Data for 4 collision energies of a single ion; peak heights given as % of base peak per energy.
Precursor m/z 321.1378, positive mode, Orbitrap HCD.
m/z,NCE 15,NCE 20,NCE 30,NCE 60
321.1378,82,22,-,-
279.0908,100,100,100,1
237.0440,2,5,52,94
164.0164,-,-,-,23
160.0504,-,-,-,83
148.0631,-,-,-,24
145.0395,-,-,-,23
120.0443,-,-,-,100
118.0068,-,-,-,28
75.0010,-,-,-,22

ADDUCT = [M+H]+
FORMULA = C15H20N4O2S
SMILES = CCCSc1n[nH]c(=O)nc1Nc1ccccc1OC(C)C
